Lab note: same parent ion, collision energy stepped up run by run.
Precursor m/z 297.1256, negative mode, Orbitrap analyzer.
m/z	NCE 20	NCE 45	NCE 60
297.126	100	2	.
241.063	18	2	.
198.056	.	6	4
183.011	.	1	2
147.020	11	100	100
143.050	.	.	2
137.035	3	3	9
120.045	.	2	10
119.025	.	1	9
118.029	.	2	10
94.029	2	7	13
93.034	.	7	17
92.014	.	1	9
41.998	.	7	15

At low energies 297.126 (C17H17N2O3-) dominates the spectrum; 147.020 (C7H3N2O2-) does so at high energies.
adduct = [M-H]-
fragments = 241.063 C13H9N2O3-; 147.020 C7H3N2O2-; 120.045 C7H6NO-; 94.029 C5H4NO-; 93.034 C6H5O-; 41.998 CNO-
formula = C17H18N2O3
smiles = CC1(C)CC(NC(=O)c2cc[nH]c(=O)c2)c2ccccc2O1
